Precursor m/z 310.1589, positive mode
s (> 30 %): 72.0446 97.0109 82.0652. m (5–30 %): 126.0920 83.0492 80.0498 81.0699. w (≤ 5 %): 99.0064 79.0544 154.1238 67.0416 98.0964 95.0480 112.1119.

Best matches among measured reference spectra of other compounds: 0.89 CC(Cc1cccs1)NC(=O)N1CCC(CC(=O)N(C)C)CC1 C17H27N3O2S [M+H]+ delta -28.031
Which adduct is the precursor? [M+H]+
Formula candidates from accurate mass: C15H23N3O2S (+1.7 ppm), C12H21F2N3O4 (+5.2 ppm), C17H21F2NO2 (-7.8 ppm); 26 CHNOPSFCl formulas within 10 ppm
What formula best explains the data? C15H23N3O2S
Interpreted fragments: 126.0920 C7H12NO+; 97.0109 C5H5S+; 83.0492 C5H7O+; 82.0652 C5H8N+; 81.0699 C6H9+; 80.0498 C5H6N+; 79.0544 C6H7+; 72.0446 C3H6NO+
Any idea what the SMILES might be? CN(C)C(=O)CC1CCN(C(=O)NCc2ccsc2)CC1
Proposed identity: 4-[(dimethylcarbamoyl)methyl]-N-[(thiophen-3-yl)methyl]piperidine-1-carboxamide
Instrument: Bruker timsTOF Pro 2
Which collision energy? 60 eV
Collision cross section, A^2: 167.6
